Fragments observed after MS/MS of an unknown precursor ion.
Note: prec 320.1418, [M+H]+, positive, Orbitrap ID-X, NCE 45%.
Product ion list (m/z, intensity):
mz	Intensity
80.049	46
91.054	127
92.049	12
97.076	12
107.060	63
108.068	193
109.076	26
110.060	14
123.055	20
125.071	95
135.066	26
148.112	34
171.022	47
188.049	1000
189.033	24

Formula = C16H21N3O2S
Smiles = Cc1cc(S(=O)(=O)NC(C)CCc2ccccc2)cnc1N
